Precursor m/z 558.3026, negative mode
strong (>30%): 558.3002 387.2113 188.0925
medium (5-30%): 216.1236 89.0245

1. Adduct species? [M-H]-
2. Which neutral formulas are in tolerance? C26H52F2NO3PS2 (+0.8 ppm), C26H45N3O10 (-1.1 ppm), C27H46FN3O6S (+1.3 ppm), C29H44F3NO6 (-3.9 ppm), C33H39F2N5O (-4.3 ppm); 105 CHNOPSFCl formulas within 5 ppm
3. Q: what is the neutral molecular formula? C26H45N3O10
4. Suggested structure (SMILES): CC(O)C(=O)NC(C(=O)OC(C(=O)NC(C(=O)OC(C)C(=O)NC(C(=O)O)C(C)C)C(C)C)C(C)C)C(C)C
5. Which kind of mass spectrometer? Orbitrap ID-X
6. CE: NCE 20
